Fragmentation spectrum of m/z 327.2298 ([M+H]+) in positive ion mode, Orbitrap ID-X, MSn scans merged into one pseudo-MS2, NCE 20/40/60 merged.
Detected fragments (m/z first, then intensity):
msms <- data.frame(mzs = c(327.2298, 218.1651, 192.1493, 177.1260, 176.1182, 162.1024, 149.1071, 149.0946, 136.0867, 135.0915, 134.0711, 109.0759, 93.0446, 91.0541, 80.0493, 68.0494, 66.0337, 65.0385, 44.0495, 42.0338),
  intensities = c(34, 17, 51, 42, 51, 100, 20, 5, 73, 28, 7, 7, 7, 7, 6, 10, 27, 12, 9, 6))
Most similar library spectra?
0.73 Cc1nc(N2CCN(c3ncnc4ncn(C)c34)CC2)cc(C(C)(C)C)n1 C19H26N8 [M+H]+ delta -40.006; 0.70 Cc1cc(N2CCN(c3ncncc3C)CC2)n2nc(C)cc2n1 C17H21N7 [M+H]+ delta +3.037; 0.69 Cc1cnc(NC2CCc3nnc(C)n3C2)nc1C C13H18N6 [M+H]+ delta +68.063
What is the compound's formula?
C18H26N6
What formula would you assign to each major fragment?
192.1493 C11H18N3+, 177.1260 C10H15N3+, 176.1182 C10H14N3+, 162.1024 C9H12N3+, 136.0867 C7H10N3+
SMILES:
Cc1nc(N2CCN(c3ncncc3C)CC2)cc(C(C)(C)C)n1
